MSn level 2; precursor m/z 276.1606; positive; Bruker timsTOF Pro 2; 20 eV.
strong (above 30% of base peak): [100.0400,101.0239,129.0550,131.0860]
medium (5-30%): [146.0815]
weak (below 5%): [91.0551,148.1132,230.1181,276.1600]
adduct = [M+H]+
formula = C16H21NO3
diagnostic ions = 91.0551 = benzyl/tropylium
rdbe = 7
groups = ester, amide, benzene ring
smiles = CCOC(=O)CCC(=O)NC1(C)Cc2ccccc2C1
